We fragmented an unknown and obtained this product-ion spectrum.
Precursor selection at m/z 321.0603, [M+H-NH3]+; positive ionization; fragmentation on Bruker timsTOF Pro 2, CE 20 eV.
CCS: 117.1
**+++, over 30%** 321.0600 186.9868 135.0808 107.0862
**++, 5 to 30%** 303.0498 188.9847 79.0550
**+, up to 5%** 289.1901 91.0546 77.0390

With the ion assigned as [M+H-NH3]+, the free molecule has mass 321.0603 + 16.0193 = 337.0796.
Allowing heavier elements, C15H20BrN3O fits at +1.8 ppm (RDBE 7).
Which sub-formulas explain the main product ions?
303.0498 C15H16BrN2+, loss of water (H2O)
186.9868 C6H8BrN2+, loss of C9H10O
135.0808 C9H11O+, loss of C6H7BrN2
107.0862 C8H11+, loss of C7H7BrN2O
79.0550 C6H7+, loss of C9H11BrN2O
Fragment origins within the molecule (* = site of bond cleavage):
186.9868 *NCc1ncccc1Br
135.0808 *C(=O)C1CC12CCC(*)CC2
107.0862 *C1CCC2(CC1)CC2*
Final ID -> NC1CCC2(CC1)CC2C(=O)NCc1ncccc1Br | C15H20BrN3O
Stereochemistry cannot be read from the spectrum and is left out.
